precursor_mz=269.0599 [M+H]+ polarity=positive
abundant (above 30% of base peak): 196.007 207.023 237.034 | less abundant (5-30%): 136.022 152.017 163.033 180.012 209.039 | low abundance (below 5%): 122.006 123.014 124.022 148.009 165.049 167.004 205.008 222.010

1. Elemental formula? C11H12N2O4S
2. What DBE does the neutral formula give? 7
3. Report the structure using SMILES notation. COCc1nc(OC)c2c(C)c(C(=O)O)sc2n1
4. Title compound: 4-methoxy-2-(methoxymethyl)-5-methylthieno[2,3-d]pyrimidine-6-carboxylic acid
5. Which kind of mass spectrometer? Bruker timsTOF Pro 2
6. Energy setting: 40 eV
